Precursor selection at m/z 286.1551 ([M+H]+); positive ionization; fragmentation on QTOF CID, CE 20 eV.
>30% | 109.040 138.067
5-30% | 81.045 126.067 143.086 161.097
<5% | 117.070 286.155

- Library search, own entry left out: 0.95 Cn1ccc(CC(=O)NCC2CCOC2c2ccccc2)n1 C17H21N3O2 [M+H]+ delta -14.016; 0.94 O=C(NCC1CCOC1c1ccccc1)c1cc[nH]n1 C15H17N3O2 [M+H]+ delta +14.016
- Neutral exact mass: 285.1477
- Candidate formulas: C16H19N3O2 (+0.3 ppm), C10H25Cl2N5 (-3.1 ppm), C13H20FN3O3 (-3.7 ppm), C12H15N9 (+9.8 ppm); 22 CHNOPSFCl formulas within 10 ppm
- What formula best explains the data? C16H19N3O2
- Formula, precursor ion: C16H20N3O2+
- Major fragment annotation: 143.086 C11H11+; 138.067 C6H8N3O+; 126.067 C5H8N3O+; 109.040 C5H5N2O+; 81.045 C4H5N2+
- Write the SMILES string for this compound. O=C(Cc1ccn[nH]1)NCC1CCOC1c1ccccc1
